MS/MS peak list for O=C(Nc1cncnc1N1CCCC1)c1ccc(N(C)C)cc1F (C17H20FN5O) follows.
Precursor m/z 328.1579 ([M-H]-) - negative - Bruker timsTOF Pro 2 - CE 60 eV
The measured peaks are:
strong (>30%): 118.066 [C8H8N-]
medium (5-30%): 75.024 [C6H3-] 138.072 [C8H9FN-] 159.067 [C8H7N4-] 223.074 [C13H9N3O-]
weak (<5%): 122.038 119.037 [C5H3N4-] 147.029
CCS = 185.0
